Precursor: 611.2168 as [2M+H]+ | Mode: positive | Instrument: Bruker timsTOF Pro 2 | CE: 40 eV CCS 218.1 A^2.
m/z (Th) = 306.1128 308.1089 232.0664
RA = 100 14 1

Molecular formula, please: C14H16ClN5O.
